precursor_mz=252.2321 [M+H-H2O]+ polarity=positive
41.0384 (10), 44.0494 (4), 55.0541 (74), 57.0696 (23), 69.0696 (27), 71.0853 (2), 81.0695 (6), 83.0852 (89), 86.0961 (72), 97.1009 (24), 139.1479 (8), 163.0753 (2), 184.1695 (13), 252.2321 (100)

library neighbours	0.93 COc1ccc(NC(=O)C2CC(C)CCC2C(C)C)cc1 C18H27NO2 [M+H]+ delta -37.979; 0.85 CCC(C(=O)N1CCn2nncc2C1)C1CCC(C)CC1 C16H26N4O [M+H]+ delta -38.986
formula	C16H31NO2
fragments	86.0961 C5H12N+, 83.0852 C6H11+, 55.0541 C4H7+
smiles	CCCCC1CCC(C(=O)NCC(C)(O)CC)CC1
instrument	Orbitrap ID-X, MSn scans merged into one pseudo-MS2
collision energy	stepped or merged NCE 20/30/40/60
